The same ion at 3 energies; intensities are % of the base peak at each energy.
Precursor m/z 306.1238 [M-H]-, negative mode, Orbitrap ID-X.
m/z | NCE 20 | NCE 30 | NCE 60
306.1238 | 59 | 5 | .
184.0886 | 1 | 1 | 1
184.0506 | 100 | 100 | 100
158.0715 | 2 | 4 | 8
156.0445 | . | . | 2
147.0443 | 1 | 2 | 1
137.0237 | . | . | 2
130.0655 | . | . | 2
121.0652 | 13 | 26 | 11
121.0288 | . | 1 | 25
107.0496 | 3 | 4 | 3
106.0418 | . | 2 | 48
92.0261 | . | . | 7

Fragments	121.0652 C8H9O-
Formula	C18H17N3O2
Smiles	COc1cccc(CC(=O)Nc2ccc(-c3ccn[nH]3)cc2)c1
Name	2-(3-methoxyphenyl)-N-[4-(1H-pyrazol-3-yl)phenyl]acetamide
